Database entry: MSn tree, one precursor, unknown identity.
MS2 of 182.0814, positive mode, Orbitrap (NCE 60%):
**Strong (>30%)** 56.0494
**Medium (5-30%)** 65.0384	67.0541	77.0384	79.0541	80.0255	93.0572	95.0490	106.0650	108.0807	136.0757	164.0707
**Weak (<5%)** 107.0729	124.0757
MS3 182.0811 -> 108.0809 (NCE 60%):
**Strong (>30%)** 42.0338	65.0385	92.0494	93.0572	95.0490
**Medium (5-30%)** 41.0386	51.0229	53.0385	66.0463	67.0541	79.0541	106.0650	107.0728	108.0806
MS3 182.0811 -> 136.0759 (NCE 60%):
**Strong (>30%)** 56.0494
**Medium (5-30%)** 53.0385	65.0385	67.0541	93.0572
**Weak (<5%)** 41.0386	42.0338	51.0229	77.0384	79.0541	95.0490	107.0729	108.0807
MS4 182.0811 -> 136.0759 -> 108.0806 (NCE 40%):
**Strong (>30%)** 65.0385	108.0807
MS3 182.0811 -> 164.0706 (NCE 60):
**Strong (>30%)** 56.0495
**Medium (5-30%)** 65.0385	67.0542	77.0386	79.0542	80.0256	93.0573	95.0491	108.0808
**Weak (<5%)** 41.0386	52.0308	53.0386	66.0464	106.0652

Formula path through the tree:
C9H12NO3+ -(C2H2O3)-> C7H10N+
C9H12NO3+ -(CH2O2)-> C8H10NO+ -(CO)-> C7H10N+
C9H12NO3+ -(H2O)-> C9H10NO2+
- Adduct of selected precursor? [M+H]+
- Formula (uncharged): C9H11NO3
- Suggested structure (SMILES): Cc1cc(C)n(C)c(=O)c1C(=O)O
